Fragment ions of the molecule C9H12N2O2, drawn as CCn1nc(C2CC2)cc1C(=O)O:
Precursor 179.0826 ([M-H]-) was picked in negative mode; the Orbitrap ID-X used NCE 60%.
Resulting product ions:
mz;relative abundance
40.0188;15
41.9980;3
65.0139;4
66.0343;3
68.0500;19
106.0531;2
107.0609;100
